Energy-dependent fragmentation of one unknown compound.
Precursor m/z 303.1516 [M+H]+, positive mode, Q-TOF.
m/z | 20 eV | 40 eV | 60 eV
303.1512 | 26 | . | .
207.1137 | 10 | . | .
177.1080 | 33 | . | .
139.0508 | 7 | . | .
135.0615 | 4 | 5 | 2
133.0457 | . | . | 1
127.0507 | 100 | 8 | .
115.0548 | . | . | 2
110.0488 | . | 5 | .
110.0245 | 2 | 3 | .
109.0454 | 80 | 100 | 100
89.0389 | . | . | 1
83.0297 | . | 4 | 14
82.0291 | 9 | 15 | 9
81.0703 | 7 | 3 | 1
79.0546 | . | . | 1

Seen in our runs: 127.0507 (C5H7N2O2+) tops the low-energy scan, 109.0454 (C7H6F+) tops the high-energy scan.
FRAGMENTS: 207.1137 C11H15N2O2+, 177.1080 C12H14F+, 127.0507 C5H7N2O2+, 109.0454 C7H6F+, 82.0291 C4H4NO+
FORMULA: C17H19FN2O2
NAME: N-{[1-(4-fluorophenyl)cyclopentyl]methyl}-3-methyl-1,2-oxazole-5-carboxamide
SMILES: Cc1cc(C(=O)NCC2(c3ccc(F)cc3)CCCC2)on1
